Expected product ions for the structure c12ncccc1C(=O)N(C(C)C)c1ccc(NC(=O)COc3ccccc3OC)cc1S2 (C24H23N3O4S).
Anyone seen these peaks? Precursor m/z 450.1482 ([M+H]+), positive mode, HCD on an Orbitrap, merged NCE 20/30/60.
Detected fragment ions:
+++ (>30%):
450.147; 122.036; 252.077; 256.054
++ (5-30%):
243.046; 298.101; 224.082; 223.074
